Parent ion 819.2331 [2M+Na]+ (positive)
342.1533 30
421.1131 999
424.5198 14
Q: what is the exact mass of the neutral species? 398.1224. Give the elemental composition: C17H20F2N4O3S. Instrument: Bruker timsTOF Pro 2. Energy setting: stepped 20/40/60 eV. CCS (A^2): 265.8.
